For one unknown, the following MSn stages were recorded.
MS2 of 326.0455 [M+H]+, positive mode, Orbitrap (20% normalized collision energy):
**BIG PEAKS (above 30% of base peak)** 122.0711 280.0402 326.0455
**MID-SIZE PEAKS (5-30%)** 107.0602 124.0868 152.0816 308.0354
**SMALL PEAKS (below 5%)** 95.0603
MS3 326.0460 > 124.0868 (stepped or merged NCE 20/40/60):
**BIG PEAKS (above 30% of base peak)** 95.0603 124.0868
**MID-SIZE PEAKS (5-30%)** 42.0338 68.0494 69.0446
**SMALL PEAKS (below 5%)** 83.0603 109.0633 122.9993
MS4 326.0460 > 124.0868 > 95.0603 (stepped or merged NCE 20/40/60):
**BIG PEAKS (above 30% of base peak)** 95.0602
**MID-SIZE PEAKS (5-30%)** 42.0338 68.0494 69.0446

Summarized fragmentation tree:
C14H14Cl2N3O2+ -(C8H4Cl2O2)-> C6H10N3+ -(CH3N)-> C5H7N2+
Formula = C14H13Cl2N3O2
Smiles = O=C(C(O)c1cc(Cl)cc(Cl)c1)N1CCc2[nH]ncc2C1
